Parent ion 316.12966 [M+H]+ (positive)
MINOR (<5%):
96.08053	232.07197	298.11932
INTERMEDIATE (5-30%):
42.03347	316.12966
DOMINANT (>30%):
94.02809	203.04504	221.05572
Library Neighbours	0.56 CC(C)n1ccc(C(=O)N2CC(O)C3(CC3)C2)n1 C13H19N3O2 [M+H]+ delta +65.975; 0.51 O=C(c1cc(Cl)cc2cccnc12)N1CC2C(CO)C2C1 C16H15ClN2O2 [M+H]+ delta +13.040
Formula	C16H17N3O4
Groups	amide, alcohol, piperidine, furan, pyrimidine
Smiles	Cc1nc(-c2ccco2)[nH]c(=O)c1C(=O)N1CCC2CC2(O)C1
Instrument	Orbitrap ID-X
Collision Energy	stepped or merged NCE 15/20/60
